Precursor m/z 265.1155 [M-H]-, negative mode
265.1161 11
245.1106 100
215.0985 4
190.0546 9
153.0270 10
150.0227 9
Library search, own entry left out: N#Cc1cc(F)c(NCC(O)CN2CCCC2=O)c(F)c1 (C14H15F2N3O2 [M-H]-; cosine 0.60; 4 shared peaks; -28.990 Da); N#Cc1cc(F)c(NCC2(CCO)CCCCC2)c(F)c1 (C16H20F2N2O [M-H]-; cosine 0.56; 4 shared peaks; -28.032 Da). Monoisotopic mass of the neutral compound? 266.1231. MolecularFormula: C14H16F2N2O. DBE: 7. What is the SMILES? CC1(CO)CCCC1Nc1c(F)cc(C#N)cc1F. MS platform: Bruker timsTOF Pro 2. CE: 20 eV. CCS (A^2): 158.2.
